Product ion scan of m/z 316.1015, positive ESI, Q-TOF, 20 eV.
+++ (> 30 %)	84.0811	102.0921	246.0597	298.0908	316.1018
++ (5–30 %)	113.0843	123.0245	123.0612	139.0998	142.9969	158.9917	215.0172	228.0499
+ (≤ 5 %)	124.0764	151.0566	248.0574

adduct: [M+H]+
precursor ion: C14H19FNO4S+
fragments: 298.0908 C14H17FNO3S+, 246.0597 C10H13FNO3S+, 228.0499 C10H11FNO2S+, 102.0921 C5H12NO+, 84.0811 C5H10N+
neutral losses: H2O (water) to 298.0908, C4H8O2 (C4H8O2) to 228.0499
formula: C14H18FNO4S
groups: amide, alcohol, benzene ring, aryl fluoride
smiles: CC(C(=O)N(C)C1CC(O)C1)S(=O)(=O)c1ccc(F)cc1
name: 2-(4-fluorobenzenesulfonyl)-N-(3-hydroxycyclobutyl)-N-methylpropanamide
